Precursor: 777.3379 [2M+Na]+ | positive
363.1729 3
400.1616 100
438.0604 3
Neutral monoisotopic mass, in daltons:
377.1739
What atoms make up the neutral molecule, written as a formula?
C22H23N3O3
MS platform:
Bruker timsTOF Pro 2
CE:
stepped 20/40/60 eV
Collision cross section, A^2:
284.6
